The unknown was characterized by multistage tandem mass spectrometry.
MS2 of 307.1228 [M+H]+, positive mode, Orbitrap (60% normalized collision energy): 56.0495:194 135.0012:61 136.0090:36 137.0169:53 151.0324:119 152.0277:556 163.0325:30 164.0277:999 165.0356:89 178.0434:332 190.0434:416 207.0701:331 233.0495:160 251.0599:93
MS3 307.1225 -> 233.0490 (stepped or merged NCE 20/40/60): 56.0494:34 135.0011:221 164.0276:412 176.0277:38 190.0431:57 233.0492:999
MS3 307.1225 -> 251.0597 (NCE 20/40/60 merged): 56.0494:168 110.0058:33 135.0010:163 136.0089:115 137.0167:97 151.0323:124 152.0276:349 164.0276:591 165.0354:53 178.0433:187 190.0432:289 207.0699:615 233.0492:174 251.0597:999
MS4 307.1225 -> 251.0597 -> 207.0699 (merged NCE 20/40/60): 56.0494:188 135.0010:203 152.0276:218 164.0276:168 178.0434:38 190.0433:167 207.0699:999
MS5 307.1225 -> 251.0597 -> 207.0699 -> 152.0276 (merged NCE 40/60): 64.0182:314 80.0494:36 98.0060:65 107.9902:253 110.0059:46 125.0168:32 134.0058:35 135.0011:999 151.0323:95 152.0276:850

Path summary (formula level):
C14H19N4O2S+ -(C4H10O)-> C10H9N4OS+
C14H19N4O2S+ -(C4H8)-> C10H11N4O2S+ -(CO2)-> C9H11N4S+ -(C3H5N)-> C6H6N3S+
Formula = C14H18N4O2S
Smiles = CC(C)(C)OC(=O)NC1CN(c2ncnc3ccsc23)C1
